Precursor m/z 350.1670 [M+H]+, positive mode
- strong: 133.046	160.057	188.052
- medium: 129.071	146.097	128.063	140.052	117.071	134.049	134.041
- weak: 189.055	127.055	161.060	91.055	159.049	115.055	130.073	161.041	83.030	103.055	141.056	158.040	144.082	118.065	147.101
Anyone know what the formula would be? C21H20FN3O. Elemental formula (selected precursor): C21H21FN3O+. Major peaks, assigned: 188.052 C11H7FNO+; 160.057 C10H7FN+; 159.049 C10H6FN+. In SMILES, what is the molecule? NC1CN(C(=O)c2c[nH]cc2-c2ccc(F)cc2)CC1c1ccccc1. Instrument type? Bruker timsTOF Pro 2. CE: 60 eV. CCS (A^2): 185.1.
